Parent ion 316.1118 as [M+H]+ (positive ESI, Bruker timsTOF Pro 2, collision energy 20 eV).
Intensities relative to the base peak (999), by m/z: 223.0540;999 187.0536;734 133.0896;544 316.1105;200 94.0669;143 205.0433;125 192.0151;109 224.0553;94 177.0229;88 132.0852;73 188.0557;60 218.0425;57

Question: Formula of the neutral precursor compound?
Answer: C16H17N3O2S
Question: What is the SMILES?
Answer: CN(C(C)(C#N)C1CC1)S(=O)(=O)c1cccc2cccnc12
